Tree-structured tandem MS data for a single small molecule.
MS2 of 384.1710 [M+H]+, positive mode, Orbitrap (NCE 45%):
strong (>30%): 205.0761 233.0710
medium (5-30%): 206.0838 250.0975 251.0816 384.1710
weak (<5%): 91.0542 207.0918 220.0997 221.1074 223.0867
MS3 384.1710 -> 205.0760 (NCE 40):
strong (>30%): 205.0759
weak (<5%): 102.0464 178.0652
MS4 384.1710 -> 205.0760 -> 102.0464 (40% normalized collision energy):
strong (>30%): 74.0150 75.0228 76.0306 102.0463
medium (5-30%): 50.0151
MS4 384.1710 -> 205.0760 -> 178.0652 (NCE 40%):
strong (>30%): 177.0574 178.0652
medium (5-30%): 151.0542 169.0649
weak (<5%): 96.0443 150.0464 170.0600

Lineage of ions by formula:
C24H22N3O2+ -(C10H13NO2)-> C14H9N2+ -(C6H3N2)-> C8H6+
C24H22N3O2+ -(C10H13NO2)-> C14H9N2+ -(CHN)-> C13H8N+
Which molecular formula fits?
C24H21N3O2
What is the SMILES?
C(CO)(Cc1ccccc1)NC(=O)c1cc(-c2ccccn2)nc2ccccc12
